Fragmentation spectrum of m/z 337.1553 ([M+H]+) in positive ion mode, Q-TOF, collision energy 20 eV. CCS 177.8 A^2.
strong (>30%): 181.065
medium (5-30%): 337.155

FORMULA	C20H20N2O3
FRAGMENTS	181.065 C13H9O+
SMILES	NC(=O)C1CCN(C(=O)C2c3ccccc3Oc3ccccc32)CC1
